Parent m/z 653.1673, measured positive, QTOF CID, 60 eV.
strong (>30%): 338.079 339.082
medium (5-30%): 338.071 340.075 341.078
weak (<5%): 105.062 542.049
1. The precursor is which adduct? [2M+Na]+
2. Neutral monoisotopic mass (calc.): 315.0887
3. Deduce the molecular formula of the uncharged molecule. C15H14ClN5O
4. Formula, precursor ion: C30H28Cl2N10NaO2+
5. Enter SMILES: Cc1cn(-c2ccc(Cl)cc2)nc1NC(=O)c1ccnn1C
